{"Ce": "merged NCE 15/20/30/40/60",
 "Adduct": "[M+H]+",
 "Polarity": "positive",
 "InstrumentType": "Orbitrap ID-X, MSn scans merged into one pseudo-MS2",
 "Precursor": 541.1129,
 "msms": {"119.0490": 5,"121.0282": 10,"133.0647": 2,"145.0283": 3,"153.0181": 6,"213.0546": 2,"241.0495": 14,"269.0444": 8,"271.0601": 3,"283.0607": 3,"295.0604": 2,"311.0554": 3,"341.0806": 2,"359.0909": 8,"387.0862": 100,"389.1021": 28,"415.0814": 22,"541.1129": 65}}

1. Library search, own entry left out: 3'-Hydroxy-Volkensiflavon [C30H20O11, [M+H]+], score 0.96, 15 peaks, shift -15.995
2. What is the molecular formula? C30H20O10
3. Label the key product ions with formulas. 415.0814 C24H15O7+, 389.1021 C23H17O6+, 387.0862 C23H15O6+, 241.0495 C14H9O4+, 121.0282 C7H5O2+
4. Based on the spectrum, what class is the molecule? Flavonoids / Biflavonoids and polyflavonoids
5. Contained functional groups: ketone; phenol; benzene ring
6. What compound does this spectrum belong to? Volkensiflavone
7. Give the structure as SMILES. Oc1cc(O)cc2c1C(=O)C(c1c(O)cc(O)c3c(=O)cc(-c4ccc(O)cc4)oc13)C(c1ccc(O)cc1)O2
8. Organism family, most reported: Clusiaceae
